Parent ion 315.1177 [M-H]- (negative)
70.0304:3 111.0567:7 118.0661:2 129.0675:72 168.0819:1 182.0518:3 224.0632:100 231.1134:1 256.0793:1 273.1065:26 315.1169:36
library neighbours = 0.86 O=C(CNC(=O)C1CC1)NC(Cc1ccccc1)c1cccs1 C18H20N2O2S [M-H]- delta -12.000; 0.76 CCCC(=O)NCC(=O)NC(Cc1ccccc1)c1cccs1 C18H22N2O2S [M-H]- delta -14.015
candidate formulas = C17H20N2O2S (+1.4 ppm), C12H21ClN6S (+4.1 ppm), C14H24N2O2S2 (-9.3 ppm); 51 CHNOPSFCl formulas within 10 ppm
formula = C17H20N2O2S
fragments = 273.1065 C15H17N2OS-, 224.0632 C10H12N2O2S-, 182.0518 C8H10N2OS-, 129.0675 C5H9N2O2-, 111.0567 C5H7N2O-
groups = amide; benzene ring; thiophene
smiles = CC(=O)NCCC(=O)NC(Cc1ccccc1)c1cccs1
instrument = Bruker timsTOF Pro 2
collision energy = 20 eV
ccs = 176.6
